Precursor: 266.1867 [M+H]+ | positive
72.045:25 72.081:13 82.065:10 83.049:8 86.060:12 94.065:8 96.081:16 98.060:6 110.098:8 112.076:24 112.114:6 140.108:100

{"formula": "C14H23N3O2", "precursor_ion": "C14H24N3O2+", "rdbe": "5", "groups": "tertiary amine", "smiles": "CC(C)(C)c1nc(CN2CCOCC3(CC3)C2)no1", "instrument": "Bruker timsTOF Pro 2", "collision_energy": "40 eV", "ccs": "164.2"}
